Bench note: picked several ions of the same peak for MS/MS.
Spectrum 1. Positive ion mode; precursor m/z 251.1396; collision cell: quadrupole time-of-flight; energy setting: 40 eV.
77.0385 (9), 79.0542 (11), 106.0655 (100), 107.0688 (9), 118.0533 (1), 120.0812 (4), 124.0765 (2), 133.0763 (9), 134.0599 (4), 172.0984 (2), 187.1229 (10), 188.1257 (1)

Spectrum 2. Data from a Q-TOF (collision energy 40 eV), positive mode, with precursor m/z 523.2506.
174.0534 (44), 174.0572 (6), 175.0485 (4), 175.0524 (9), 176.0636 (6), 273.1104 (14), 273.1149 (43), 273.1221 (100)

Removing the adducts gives 250.1323 from 251.1396 as [M+H]+; 250.1307 from 523.2506 as [2M+Na]+.
1. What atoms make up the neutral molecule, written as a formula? C13H18N2O3
2. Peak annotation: from the [2M+Na]+ precursor, 273.1221 C13H18N2NaO3+, 175.0485 C7H8N2NaO2+
3. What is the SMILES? CCc1ccnc(C(=O)NC(C(=O)O)C(C)C)c1
